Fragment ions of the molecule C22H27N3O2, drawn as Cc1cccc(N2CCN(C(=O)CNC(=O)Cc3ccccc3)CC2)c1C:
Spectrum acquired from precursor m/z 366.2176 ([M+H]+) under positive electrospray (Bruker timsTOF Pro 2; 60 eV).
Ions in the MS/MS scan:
strong (>30%): 91.054 133.089 148.112 191.154
medium (5-30%): 98.060 105.070 118.066 120.081 131.073 132.081 146.097 160.113 189.138
weak (<5%): 119.086 145.089 188.130
